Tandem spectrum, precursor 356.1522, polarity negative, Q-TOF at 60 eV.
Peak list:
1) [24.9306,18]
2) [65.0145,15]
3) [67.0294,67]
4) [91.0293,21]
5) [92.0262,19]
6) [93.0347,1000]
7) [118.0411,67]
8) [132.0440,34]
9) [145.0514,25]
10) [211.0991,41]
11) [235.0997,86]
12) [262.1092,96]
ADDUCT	[M-H]-
FORMULA	C21H19N5O
SMILES	c1ccc(OCc2cccc(CNc3cncc(-n4cccn4)n3)c2)cc1
